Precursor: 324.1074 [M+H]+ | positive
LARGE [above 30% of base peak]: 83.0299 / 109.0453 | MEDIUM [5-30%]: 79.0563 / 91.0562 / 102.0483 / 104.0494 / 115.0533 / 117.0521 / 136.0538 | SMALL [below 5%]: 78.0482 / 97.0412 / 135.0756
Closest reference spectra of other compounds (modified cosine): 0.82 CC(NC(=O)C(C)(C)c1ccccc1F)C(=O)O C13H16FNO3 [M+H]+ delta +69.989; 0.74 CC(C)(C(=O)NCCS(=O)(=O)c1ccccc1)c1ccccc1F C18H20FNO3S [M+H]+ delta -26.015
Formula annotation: C16H18FNO3S
Label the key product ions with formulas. 115.0533 C9H7+; 109.0453 C7H6F+
Structural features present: alcohol; sulfonamide; benzene ring; aryl fluoride
Assigned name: 1-(3-fluorophenyl)-N-(2-hydroxy-3-phenylpropyl)methanesulfonamide
Molecular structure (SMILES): O=S(=O)(Cc1cccc(F)c1)NCC(O)Cc1ccccc1
Instrument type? Bruker timsTOF Pro 2
CE: 60 eV
CCS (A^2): 178.3
